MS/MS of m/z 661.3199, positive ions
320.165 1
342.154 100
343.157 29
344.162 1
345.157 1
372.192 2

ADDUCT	[2M+Na]+
NEUTRAL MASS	319.1644
FORMULA	C15H21N5O3
INSTRUMENT	Bruker timsTOF Pro 2
COLLISION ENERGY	20 eV
CCS	267.0
